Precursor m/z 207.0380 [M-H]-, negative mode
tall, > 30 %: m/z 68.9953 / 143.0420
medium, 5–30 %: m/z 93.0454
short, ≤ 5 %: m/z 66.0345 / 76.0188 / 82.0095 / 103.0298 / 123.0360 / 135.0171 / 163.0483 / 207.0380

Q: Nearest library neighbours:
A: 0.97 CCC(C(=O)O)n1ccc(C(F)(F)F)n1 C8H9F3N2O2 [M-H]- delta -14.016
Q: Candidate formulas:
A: C5H12N4OS2 (+0.1 ppm), C12H10ClF (-1.1 ppm), C10H6F2N2O (+2.2 ppm), C7H7F3N2O2 (-3.3 ppm)
Q: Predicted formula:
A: C7H7F3N2O2
Q: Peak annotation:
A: 143.0420 C6H5F2N2-; 135.0171 C4H2F3N2-; 93.0454 C5H5N2-; 68.9953 CF3-
Q: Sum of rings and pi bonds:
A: 4
Q: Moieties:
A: carboxylic acid, pyrazole, trifluoromethyl
Q: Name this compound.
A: 2-[3-(trifluoromethyl)-1H-pyrazol-1-yl]propanoic acid
Q: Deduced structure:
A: CC(C(=O)O)n1ccc(C(F)(F)F)n1
Q: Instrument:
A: Orbitrap ID-X
Q: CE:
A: NCE 30
